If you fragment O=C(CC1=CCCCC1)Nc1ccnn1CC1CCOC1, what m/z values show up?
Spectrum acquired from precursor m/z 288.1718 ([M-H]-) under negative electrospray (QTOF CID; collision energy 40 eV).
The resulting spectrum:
288.1731  39 <C16H22N3O2->; 260.1406  3 <C14H18N3O2->; 258.1600  8 <C15H20N3O->; 204.1137  12 <C11H14N3O->; 166.0982  15 <C8H12N3O->; 148.0877  10 <C8H10N3->
136.0884  58 <C7H10N3->; 132.0563  5 <C7H6N3->; 121.0664  38 <C8H9O->; 108.0201  11 <C4H2N3O->; 94.0405  4 <C4H4N3->; 82.0412  100 <C3H4N3->
81.0331  22 <C5H5O->
